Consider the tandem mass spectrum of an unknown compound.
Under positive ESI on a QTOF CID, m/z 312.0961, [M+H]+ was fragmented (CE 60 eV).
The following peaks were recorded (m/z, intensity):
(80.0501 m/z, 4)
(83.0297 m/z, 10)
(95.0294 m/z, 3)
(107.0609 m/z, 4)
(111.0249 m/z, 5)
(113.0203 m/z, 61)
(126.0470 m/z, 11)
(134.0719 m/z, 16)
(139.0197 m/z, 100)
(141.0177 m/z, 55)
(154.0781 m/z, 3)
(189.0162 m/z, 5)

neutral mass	311.0882
precursor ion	C14H13F3N3O2+
fragments	189.0162 C8H4F3O2+, 139.0197 C7H4FO2+, 113.0203 C6H3F2+, 107.0609 C6H7N2+, 95.0294 C6H4F+, 83.0297 C5H4F+
formula	C14H12F3N3O2
smiles	O=C(c1c(F)cccc1OC(F)F)N1CCCc2n[nH]cc21
